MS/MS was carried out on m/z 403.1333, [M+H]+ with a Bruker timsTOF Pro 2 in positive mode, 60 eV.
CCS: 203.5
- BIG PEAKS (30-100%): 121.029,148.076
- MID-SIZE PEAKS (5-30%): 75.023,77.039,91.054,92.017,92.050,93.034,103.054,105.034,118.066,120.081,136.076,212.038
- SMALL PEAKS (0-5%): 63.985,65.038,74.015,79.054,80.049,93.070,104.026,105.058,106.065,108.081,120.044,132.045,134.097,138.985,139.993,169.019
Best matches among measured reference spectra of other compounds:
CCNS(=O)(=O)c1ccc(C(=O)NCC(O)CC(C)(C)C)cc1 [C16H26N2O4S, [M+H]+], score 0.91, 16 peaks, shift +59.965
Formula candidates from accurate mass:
C15H25F3N2O3S2 (+0.4 ppm), C20H22N2O5S (+2.7 ppm), C12H18N8O8 (+3.1 ppm), C16H26Cl2F2N2O3 (-7.0 ppm), C15H31O6PS2 (-9.8 ppm); 179 CHNOPSFCl formulas within 10 ppm
Which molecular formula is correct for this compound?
C20H22N2O5S
Fragment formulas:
148.076 C9H10NO+, 121.029 C7H5O2+, 120.081 C8H10N+
Putative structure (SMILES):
O(CC(=O)N1CCCc2ccccc21)C(=O)c1ccc(S(=O)(=O)NCC)cc1
